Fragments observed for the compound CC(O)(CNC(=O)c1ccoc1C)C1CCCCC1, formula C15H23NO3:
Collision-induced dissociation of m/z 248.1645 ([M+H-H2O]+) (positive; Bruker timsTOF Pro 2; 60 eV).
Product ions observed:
strong (>30%): 109.029 [C6H5O2+]
medium (5-30%): 79.055 [C6H7+] 81.071 [C6H9+]
